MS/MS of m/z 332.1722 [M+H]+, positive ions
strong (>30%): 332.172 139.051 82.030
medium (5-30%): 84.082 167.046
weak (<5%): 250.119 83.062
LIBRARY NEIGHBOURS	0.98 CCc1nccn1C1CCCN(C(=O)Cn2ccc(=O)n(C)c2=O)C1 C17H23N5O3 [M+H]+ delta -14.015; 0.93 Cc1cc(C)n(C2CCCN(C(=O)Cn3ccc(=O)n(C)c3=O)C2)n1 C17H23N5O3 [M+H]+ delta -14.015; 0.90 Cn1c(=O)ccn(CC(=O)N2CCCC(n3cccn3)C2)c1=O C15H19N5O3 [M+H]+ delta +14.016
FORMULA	C16H21N5O3
FRAGMENTS	139.051 C6H7N2O2+, 84.082 C5H10N+, 82.030 C4H4NO+
SMILES	Cc1nccn1C1CCCN(C(=O)Cn2ccc(=O)n(C)c2=O)C1
INSTRUMENT	Bruker timsTOF Pro 2
COLLISION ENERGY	20/40/60 eV combined
CCS	175.3
